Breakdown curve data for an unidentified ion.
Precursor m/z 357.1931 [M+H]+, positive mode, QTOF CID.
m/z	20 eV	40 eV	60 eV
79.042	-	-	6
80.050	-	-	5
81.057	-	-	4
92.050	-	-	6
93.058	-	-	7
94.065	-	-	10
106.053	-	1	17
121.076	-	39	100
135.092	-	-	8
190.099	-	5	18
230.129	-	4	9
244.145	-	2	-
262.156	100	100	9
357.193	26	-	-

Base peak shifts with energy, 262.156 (C14H20N3O2+) first, then 121.076 (C7H9N2+) at the top of the ramp.
Q: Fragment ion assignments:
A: 262.156 C14H20N3O2+; 190.099 C10H12N3O+; 121.076 C7H9N2+; 106.053 C6H6N2+; 94.065 C6H8N+
Q: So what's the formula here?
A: C19H24N4O3
Q: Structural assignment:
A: COC1CC(COc2cccnc2)N(C(=O)c2cc(N(C)C)ccn2)C1
